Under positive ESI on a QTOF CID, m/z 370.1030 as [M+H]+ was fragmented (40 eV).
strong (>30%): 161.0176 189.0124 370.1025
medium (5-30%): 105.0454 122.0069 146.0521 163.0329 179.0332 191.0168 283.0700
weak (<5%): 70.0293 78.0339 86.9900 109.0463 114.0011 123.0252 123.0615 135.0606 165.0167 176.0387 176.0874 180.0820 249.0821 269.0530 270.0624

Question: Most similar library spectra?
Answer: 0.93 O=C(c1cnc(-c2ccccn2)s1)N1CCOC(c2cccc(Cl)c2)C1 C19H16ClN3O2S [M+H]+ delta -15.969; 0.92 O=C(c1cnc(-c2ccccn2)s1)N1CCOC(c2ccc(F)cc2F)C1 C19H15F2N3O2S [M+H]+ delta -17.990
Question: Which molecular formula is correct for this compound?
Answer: C19H16FN3O2S
Question: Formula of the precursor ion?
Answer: C19H17FN3O2S+
Question: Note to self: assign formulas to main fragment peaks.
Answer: 163.0329 C8H7N2S+, 146.0521 C10H7F+, 109.0463 C7H6F+
Question: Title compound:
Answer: 2-(4-fluorophenyl)-4-[2-(pyridin-2-yl)-1,3-thiazole-5-carbonyl]morpholine
Question: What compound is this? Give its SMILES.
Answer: O=C(c1cnc(-c2ccccn2)s1)N1CCOC(c2ccc(F)cc2)C1
